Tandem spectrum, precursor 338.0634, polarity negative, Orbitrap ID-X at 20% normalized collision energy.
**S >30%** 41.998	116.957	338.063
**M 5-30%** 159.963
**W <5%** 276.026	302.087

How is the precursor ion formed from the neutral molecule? [M-H]-. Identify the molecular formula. C16H18ClNO3S. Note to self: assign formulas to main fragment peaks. 302.087 C16H16NO3S-; 276.026 C14H11ClNOS-; 159.963 C5H3ClNOS-; 116.957 C4H2ClS-; 41.998 CNO-. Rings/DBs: 8. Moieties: amide, alcohol, benzene ring, thiophene, aryl chloride. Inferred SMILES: Cc1ccc(C(CNC(=O)c2ccc(Cl)s2)OCCO)cc1.
